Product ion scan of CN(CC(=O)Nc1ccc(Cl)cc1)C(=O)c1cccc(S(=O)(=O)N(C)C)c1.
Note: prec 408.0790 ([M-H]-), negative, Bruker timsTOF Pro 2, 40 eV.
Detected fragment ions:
**STRONG (> 30 %)** 108.013 [C2H6NO2S-] 126.013 193.020 196.008 [C8H6NO3S-] 208.004 209.014 240.058
**MEDIUM (5–30 %)** 145.053 161.048 177.997 [C8H4NO2S-] 184.044 [C8H10NO2S-] 210.022 [C9H8NO3S-] 223.029 [C10H8ClN2O2-] 253.065 [C11H13N2O3S-] 255.081 [C11H15N2O3S-] 281.050 [C16H10ClN2O-]
